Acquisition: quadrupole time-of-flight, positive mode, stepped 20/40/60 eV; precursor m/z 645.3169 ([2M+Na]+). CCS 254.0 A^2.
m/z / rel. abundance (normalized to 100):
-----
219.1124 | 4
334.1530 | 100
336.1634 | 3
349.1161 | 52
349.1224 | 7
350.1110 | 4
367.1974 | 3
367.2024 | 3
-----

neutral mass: 311.1634
formula: C18H21N3O2
smiles: COc1ccc2c(c1)C(C(=O)Nc1cnn(C3CCC3)c1)CC2
